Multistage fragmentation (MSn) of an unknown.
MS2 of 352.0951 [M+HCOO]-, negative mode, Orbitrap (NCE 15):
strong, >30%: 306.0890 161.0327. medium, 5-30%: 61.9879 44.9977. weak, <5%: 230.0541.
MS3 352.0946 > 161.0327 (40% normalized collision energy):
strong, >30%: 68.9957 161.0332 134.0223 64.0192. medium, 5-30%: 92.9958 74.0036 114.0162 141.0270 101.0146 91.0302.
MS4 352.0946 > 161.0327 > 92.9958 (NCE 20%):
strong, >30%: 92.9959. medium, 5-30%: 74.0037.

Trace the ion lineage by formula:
C13H17F3N3O3S- -(C7H13NO3S)-> C6H4F3N2-
1. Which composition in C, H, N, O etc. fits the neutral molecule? C12H16F3N3OS
2. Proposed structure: CC(C)SCCNC(=O)Nc1cc(C(F)(F)F)ccn1
